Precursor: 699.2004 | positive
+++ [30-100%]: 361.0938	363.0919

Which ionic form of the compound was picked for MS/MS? [2M+Na]+. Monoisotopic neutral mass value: 338.1047. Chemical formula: C17H15ClN6. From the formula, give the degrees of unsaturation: 13. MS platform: Bruker timsTOF Pro 2. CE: 20 eV. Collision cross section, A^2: 242.1.
